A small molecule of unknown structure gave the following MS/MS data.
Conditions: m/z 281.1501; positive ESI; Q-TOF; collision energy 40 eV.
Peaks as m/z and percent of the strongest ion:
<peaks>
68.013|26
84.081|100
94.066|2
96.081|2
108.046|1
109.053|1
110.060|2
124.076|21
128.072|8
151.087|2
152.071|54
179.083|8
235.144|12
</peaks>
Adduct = [M+H]+
Formula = C14H20N2O4
Groups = carboxylic acid; amide; piperidine
Smiles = CCC(C)c1cc(C(=O)N2CCCCC2C(=O)O)on1
Name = (2R)-1-[3-(butan-2-yl)-1,2-oxazole-5-carbonyl]piperidine-2-carboxylic acid
